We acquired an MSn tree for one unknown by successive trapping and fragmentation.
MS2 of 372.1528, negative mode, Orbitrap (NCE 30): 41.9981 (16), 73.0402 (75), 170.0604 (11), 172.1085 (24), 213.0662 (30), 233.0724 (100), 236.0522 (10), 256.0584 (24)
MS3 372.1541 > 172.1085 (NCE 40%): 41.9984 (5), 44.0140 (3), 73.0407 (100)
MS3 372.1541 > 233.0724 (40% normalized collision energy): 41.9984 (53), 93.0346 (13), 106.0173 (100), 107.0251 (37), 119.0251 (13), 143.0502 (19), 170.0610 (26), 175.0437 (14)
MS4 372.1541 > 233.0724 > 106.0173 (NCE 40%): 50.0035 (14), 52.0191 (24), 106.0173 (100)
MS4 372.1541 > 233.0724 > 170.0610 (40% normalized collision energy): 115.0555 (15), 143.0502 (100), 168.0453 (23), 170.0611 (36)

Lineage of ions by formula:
C17H21F3N3O3- -(C10H7F3O)-> C7H14N3O2-
Adduct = [M-H]-
Formula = C17H22F3N3O3
Smiles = CC(C)(C)NC(=O)NC(=O)CNC1Cc2ccccc2OC1C(F)(F)F
